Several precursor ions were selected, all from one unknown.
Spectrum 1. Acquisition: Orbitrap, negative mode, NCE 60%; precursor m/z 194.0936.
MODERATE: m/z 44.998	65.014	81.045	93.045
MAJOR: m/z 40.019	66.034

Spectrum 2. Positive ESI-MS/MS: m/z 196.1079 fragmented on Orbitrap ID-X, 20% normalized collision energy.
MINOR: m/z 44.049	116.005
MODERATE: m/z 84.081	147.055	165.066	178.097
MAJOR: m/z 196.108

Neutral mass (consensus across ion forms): 195.1009 from 194.0936 as [M-H]-; 195.1006 from 196.1079 as [M+H]+
FORMULA	C9H13N3O2
FRAGMENTS	from the [M+H]+ precursor, 178.097 C9H12N3O+, 165.066 C8H9N2O2+, 147.055 C8H7N2O+, 84.081 C5H10N+
SMILES	c1(C2CCCN2C)cc(C(=O)O)n[nH]1
